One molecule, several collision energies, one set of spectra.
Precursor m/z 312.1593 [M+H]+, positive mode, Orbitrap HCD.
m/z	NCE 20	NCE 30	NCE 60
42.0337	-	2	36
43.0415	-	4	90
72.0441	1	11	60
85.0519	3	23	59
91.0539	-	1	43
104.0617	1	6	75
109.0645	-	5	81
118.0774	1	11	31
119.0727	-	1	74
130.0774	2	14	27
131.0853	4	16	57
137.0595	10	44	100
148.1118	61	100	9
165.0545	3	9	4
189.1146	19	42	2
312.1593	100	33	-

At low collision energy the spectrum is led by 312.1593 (C19H22NO3+); at high energy, 137.0595 (C8H9O2+) takes over.
Fragment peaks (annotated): 189.1146 C12H15NO+, 148.1118 C10H14N+, 137.0595 C8H9O2+, 131.0853 C10H11+, 130.0774 C10H10+, 119.0727 C8H9N+, 118.0774 C9H10+, 109.0645 C7H9O+
Provide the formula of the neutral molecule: C19H21NO3
Candidate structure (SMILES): COc1ccc(OCC(=O)N2CCC(c3ccccc3)C2)cc1
